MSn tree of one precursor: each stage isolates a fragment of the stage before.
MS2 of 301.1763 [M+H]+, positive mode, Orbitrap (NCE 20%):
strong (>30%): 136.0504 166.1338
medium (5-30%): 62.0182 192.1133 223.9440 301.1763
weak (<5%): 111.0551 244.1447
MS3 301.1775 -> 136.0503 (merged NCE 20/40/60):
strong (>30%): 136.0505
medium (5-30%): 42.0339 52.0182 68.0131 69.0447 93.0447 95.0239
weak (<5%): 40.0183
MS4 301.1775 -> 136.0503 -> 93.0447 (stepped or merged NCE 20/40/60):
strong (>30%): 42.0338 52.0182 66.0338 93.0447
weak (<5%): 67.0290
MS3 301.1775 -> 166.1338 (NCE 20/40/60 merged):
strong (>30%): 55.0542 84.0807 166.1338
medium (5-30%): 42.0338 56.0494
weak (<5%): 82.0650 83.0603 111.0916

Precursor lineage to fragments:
C15H21N6O+ -(C9H15N3)-> C6H6N3O+ -(CHNO)-> C5H5N2+
C15H21N6O+ -(C6H5N3O)-> C9H16N3+
Formula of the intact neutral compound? C15H20N6O. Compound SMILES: Cc1nccc(NC(=O)N2CCC(c3cnn(C)c3)CC2)n1.
